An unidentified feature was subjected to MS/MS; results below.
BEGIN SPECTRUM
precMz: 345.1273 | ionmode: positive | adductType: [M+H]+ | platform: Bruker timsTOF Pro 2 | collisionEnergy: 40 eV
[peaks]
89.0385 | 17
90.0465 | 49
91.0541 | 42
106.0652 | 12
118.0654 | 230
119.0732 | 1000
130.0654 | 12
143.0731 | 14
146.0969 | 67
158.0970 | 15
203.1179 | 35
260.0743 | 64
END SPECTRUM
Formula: C18H20N2O3S
Smiles: O=C(CNc1cccc(CS(=O)(=O)c2ccccc2)c1)NC1CC1
Name: 2-({3-[(benzenesulfonyl)methyl]phenyl}amino)-N-cyclopropylacetamide
